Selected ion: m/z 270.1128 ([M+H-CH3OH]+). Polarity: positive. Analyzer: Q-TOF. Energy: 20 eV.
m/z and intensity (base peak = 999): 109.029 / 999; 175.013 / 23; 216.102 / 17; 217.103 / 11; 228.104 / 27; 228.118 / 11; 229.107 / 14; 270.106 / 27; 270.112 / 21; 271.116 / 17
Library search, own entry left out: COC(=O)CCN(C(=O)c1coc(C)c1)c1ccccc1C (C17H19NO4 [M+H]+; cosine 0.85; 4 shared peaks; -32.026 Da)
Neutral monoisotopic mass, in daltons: 301.1314
Candidate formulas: C17H19NO4 (+1.1 ppm), C10H19N7O2S (-1.2 ppm), C15H18F3NO2 (+9.2 ppm), C12H25F2NOS2 (-9.4 ppm), C17H20ClN3 (-9.4 ppm); 31 CHNOPSFCl formulas within 10 ppm
What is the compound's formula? C17H19NO4
Composition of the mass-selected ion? C16H16NO3+
Main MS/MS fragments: 109.029 C6H5O2+
Identify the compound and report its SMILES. COC(=O)CCN(C(=O)c1ccoc1C)c1ccccc1C
